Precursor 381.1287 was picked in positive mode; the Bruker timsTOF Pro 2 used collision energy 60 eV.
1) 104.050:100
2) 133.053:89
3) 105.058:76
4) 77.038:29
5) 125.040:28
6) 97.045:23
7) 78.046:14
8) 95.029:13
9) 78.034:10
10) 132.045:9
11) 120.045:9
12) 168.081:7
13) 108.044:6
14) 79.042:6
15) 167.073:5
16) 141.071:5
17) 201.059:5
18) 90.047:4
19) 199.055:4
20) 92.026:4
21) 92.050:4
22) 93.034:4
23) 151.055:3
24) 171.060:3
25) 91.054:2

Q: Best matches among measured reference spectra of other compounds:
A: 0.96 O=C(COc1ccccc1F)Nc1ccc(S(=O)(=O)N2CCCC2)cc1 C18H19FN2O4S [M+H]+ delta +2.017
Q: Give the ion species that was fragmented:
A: [M+H]+
Q: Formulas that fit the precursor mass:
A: C26H17FO2 (+0.4 ppm), C19H25O4PS (+0.8 ppm), C18H21FN2O4S (+2.1 ppm), C9H20F4N8S2 (+6.8 ppm); 144 CHNOPSFCl formulas within 10 ppm
Q: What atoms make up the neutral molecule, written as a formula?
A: C18H21FN2O4S
Q: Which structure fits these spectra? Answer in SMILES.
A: CC(C)N(C)S(=O)(=O)c1ccc(NC(=O)COc2ccccc2F)cc1
